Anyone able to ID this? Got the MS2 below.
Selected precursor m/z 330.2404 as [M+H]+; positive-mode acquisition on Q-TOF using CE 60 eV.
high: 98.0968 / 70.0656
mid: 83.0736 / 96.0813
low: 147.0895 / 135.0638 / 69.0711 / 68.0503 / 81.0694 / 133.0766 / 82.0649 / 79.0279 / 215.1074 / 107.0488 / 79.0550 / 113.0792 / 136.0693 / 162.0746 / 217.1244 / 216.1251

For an [M+H]+ ion, the uncharged species has mass 330.2404 - 1.0073 = 329.2331 Da.
11 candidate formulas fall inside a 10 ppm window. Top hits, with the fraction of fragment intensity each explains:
C17H27N7 +1.0 ppm, 94%
C14H28FN7O -2.5 ppm, 93%
C17H32FN3S +9.2 ppm, 94%
C14H31N7S -9.2 ppm, 93%
Tied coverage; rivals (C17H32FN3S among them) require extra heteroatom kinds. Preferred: C17H27N7, +1.0 ppm, RDBE 8.
Assign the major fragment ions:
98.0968 C6H12N+, loss of C11H16N6
96.0813 C6H10N+, loss of C11H18N6
83.0736 C5H9N+, loss of C12H19N6
70.0656 C4H8N+, loss of C13H20N6
Observed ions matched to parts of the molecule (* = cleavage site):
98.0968 *C1CCN(C)CC1
96.0813 *C1CCN(C)CC1
83.0736 *C1CCN(*)CC1
Correct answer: Cc1nc2ccc(N3CCN(C4CCN(C)CC4)C(C)C3)nn2n1 with formula C17H27N7
